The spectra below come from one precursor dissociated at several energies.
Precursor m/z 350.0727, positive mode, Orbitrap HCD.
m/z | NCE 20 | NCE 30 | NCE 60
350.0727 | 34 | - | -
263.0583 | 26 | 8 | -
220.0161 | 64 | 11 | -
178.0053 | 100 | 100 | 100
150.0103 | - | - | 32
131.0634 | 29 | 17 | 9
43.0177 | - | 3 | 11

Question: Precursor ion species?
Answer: [M+H]+
Question: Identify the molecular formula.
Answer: C16H16ClN3O2S
Question: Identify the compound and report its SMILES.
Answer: O=C(c1c(-c2ccccc2Cl)noc1C)N1CCN=C1SCC
